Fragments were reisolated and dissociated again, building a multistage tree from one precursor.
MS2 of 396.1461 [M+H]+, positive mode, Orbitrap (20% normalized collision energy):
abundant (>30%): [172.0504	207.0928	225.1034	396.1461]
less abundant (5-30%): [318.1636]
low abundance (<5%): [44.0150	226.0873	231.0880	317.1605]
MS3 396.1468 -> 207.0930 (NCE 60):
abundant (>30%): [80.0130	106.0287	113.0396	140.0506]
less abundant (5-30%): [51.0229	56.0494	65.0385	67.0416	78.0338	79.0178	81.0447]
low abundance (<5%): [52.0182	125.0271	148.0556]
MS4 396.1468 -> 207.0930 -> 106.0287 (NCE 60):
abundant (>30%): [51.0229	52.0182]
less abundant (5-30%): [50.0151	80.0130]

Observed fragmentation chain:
C20H19FN5O3+ -(C9H7N3O2)-> C11H12FN2O+
1. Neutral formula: C20H18FN5O3
2. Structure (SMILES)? COc1ccc(C2=NOC(CNC(=O)c3cn[nH]c3-c3ccncc3)C2)cc1F
